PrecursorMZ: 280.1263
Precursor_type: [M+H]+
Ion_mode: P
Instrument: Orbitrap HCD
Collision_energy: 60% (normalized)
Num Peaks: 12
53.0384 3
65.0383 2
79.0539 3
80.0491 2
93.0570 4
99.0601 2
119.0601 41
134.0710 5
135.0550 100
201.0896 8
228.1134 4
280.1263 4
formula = C14H15F2N3O
fragments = 228.1134 C13H14N3O+; 201.0896 C11H11N3O+; 135.0550 C7H7N2O+; 134.0710 C7H8N3+; 119.0601 C7H7N2+; 93.0570 C6H7N+
rdbe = 8
smiles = Cc1cncc(-c2noc(C3(C(F)F)CCCC3)n2)c1
